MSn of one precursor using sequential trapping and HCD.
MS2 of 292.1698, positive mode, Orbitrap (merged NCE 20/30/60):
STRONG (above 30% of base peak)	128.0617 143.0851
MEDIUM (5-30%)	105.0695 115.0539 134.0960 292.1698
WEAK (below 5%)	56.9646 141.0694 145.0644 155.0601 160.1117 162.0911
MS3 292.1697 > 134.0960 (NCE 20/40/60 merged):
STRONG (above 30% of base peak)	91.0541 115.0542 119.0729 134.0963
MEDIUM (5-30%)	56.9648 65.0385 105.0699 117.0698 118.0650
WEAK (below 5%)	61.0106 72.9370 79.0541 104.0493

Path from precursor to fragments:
C20H22NO+ -(C11H10O)-> C9H12N+
Question: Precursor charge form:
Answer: [M+H-H2O]+
Question: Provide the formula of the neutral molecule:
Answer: C20H23NO2
Question: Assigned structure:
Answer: Cc1cccc(CC(=O)NCC2(O)CCc3ccccc3C2)c1
